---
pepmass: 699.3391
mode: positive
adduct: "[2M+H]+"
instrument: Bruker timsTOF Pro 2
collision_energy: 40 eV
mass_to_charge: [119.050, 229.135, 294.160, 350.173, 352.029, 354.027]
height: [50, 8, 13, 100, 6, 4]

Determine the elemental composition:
C18H19N7O
Exercise: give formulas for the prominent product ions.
350.173 C18H20N7O+, 229.135 C14H17N2O+, 119.050 C8H7O+
Structural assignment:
Cc1ccccc1C(=O)N1CC2CC(Nc3ccc4nnnn4n3)C2C1
